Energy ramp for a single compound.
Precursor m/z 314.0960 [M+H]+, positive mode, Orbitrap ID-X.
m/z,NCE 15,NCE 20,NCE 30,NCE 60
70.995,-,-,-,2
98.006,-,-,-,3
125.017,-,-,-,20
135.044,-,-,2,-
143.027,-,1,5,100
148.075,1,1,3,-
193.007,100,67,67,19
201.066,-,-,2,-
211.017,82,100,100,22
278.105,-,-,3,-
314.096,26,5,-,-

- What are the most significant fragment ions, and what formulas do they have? 193.007 C8H5N2O2S+; 125.017 C5H5N2S+
- Determine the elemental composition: C16H15N3O2S
- Identify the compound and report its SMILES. CCN(C(=O)c1cnc2scc(C)n2c1=O)c1ccccc1
